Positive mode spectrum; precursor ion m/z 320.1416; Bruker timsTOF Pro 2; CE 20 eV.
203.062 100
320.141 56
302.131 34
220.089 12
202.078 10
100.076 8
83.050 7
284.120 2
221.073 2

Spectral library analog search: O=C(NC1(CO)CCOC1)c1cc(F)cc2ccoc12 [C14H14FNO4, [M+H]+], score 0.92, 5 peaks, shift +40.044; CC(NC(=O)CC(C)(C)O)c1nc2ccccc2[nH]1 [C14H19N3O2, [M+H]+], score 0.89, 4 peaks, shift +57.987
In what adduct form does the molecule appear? [M+H]+
Which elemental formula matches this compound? C16H18FN3O3
What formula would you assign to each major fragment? 302.131 C16H17FN3O2+, 220.089 C11H11FN3O+, 203.062 C11H8FN2O+
Identify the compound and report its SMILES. c1cc(-c2cc(C(=O)NC3CCOCC3O)nn2C)ccc1F
Best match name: rac-5-(4-fluorophenyl)-N-[(3R,4S)-3-hydroxyoxan-4-yl]-1-methyl-1H-pyrazole-3-carboxamide
